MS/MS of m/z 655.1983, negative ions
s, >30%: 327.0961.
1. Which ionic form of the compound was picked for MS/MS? [2M-H]-
2. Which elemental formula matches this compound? C15H15F3N2O3
3. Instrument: Bruker timsTOF Pro 2
4. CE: 40 eV
5. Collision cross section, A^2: 230.7
